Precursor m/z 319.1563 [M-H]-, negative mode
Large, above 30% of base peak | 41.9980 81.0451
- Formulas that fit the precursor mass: C19H20N4O (-0.4 ppm), C11H22ClFN8 (-1.3 ppm), C8H23ClF2N8O (-4.9 ppm); 15 CHNOPSFCl formulas within 5 ppm
- Identify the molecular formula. C19H20N4O
- Structure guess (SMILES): O=C(NCc1cccc2ccccc12)NC1CCn2nccc2C1
- Which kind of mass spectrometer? Orbitrap ID-X
- Which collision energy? NCE 60%
